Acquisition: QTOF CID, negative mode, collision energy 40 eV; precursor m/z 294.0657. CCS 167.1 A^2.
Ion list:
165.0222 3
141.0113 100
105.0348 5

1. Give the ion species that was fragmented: [M-H]-
2. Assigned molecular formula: C13H14ClN3O3
3. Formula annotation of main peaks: 141.0113 C7H6ClO-; 105.0348 C7H5O-
4. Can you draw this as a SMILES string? CCc1nonc1NC(=O)COc1ccc(Cl)cc1C
